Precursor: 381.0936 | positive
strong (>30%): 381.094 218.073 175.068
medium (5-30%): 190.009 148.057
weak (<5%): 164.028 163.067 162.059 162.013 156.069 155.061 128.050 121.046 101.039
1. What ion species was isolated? [M+H]+
2. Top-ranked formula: C18H13FN6OS
3. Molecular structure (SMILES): O=C(NCc1ccc(-n2ccnc2)c(F)c1)c1csc(-c2cnccn2)n1
4. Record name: N-{[3-fluoro-4-(1H-imidazol-1-yl)phenyl]methyl}-2-(pyrazin-2-yl)-1,3-thiazole-4-carboxamide
5. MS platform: Bruker timsTOF Pro 2
6. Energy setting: stepped 20/40/60 eV
7. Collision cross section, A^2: 202.7
